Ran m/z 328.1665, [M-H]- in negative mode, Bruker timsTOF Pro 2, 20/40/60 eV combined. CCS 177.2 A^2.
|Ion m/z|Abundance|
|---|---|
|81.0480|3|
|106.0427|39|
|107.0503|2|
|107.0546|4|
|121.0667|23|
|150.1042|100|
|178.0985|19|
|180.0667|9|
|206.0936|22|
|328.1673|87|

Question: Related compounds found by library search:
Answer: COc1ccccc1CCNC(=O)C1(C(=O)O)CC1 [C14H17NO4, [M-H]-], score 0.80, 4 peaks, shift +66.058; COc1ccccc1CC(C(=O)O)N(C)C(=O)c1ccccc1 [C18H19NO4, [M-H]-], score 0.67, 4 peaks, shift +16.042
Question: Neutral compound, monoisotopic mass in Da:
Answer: 329.1739
Question: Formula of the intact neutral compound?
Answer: C18H23N3O3
Question: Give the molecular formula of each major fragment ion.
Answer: 206.0936 C10H12N3O2-, 178.0985 C9H12N3O-, 150.1042 C8H12N3-, 121.0667 C8H9O-, 106.0427 C5H4N3-
Question: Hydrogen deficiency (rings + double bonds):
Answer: 9
Question: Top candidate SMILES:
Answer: COc1cccc(COCC(=O)N2CCCC(c3ccn[nH]3)C2)c1
